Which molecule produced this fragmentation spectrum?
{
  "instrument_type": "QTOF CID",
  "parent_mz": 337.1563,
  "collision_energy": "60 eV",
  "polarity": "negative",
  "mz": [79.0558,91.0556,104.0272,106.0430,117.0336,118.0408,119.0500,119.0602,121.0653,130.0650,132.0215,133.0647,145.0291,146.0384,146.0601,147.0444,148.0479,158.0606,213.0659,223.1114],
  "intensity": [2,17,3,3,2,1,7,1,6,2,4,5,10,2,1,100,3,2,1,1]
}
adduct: [M-H]-
neutral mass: 338.1630
precursor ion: C20H21N2O3-
formula: C20H22N2O3
rdbe: 11
smiles: Cc1cccc(C2C(=O)NCCN2C(=O)Cc2ccc(C)c(O)c2)c1
